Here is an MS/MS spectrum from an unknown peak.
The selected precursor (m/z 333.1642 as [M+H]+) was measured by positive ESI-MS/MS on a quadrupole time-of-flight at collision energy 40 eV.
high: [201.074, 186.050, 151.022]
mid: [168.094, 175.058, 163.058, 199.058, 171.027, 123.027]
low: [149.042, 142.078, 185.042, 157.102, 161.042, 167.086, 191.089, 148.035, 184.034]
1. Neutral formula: C18H24N2O2S
2. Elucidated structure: Cc1ccc(SC2CCCC2)c(C(=O)N2CCC(C(N)=O)C2)c1
3. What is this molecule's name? 1-[2-(cyclopentylsulfanyl)-5-methylbenzoyl]pyrrolidine-3-carboxamide
